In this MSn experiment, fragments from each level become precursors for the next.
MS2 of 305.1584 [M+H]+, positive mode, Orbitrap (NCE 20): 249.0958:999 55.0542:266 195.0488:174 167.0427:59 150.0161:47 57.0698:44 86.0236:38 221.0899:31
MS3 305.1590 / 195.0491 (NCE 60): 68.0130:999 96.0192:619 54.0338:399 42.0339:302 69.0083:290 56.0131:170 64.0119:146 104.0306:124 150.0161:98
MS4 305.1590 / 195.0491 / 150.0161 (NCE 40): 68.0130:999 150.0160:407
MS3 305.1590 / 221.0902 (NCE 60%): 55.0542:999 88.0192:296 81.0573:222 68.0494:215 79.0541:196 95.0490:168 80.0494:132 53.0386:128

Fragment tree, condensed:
C13H20F3N4O+, minus C8H14 gives C5H6F3N4O+, minus H3N3 gives C5H3F3NO+
Identify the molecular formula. C13H19F3N4O. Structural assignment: CC(C)(C)n1cc(C(=O)N(CC(F)(F)F)C2CCC2)nn1.
